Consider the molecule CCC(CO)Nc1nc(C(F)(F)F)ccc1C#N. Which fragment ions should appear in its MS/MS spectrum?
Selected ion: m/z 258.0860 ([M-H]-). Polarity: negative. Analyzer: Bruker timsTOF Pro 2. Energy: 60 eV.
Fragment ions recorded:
strong (>30%): 116.0247
medium (5-30%): 91.0306 92.9945 125.0159 131.0053 151.0100 161.0349 185.0333 186.0316
weak (<5%): 89.0134 112.0071
Ion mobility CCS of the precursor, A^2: 150.2
